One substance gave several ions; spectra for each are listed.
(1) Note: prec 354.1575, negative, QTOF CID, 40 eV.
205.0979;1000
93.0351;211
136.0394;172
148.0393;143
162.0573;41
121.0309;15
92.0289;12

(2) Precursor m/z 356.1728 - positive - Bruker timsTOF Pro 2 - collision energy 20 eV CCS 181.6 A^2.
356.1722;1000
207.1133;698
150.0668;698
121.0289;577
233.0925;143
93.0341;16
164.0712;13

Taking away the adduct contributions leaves 355.1648 from 354.1575 as [M-H]-; 355.1655 from 356.1728 as [M+H]+.
Formula: C18H21N5O3
Fragments: from the [M+H]+ precursor, 233.0925 C12H13N2O3+, 207.1133 C11H15N2O2+, 150.0668 C7H8N3O+, 121.0289 C7H5O2+
Smiles: CCc1ncc(NC(=O)N2CCN(C(=O)c3cccc(O)c3)CC2)cn1
Name: N-(2-ethylpyrimidin-5-yl)-4-(3-hydroxybenzoyl)piperazine-1-carboxamide
